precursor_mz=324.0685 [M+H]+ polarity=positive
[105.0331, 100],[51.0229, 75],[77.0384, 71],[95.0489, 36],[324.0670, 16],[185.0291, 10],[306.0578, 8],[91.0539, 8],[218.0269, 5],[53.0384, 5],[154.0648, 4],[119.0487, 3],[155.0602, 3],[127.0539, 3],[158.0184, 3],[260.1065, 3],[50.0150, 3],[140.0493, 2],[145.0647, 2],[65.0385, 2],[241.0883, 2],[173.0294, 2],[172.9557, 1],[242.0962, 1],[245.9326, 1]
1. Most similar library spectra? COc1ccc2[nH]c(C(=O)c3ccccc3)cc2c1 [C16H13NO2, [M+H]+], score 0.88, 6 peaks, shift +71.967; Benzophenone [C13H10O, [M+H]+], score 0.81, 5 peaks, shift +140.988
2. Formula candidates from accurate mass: C8H17ClF2N3O4P (-0.3 ppm), C16H15F2NS2 (-0.5 ppm), C18H13NO3S (-1.2 ppm), C13H13F4NO2S (+2.8 ppm), C11H13N7OS2 (-3.3 ppm); 38 CHNOPSFCl formulas within 5 ppm
3. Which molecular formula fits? C18H13NO3S
4. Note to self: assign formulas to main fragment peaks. 306.0578 C18H12NO2S+, 218.0269 C11H8NO2S+, 154.0648 C11H8N+, 119.0487 C8H7O+, 105.0331 C7H5O+, 91.0539 C7H7+, 77.0384 C6H5+
5. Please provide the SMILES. O=C(CN1c2cccc3cccc(c23)S1(=O)=O)c1ccccc1
6. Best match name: 2-(1,1-dioxido-2H-naphtho[1,8-cd]isothiazol-2-yl)-1-phenylethanone
7. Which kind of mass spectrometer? Orbitrap ID-X, MSn scans merged into one pseudo-MS2
8. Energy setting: NCE 15/20/40/60 merged
